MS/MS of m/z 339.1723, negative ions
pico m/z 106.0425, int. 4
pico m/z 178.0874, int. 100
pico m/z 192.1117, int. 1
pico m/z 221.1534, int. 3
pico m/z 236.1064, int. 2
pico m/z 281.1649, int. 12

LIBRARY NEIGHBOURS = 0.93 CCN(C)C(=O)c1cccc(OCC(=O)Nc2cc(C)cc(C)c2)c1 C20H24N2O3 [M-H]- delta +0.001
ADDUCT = [M-H]-
FORMULA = C20H24N2O3
FRAGMENTS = 281.1649 C18H21N2O-; 178.0874 C10H12NO2-; 106.0425 C7H6O-
SMILES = c1(C(=O)N(C)C)ccc(C)c(OCC(=O)Nc2ccc(C)c(C)c2)c1
INSTRUMENT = Bruker timsTOF Pro 2
COLLISION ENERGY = 40 eV
CCS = 197.4
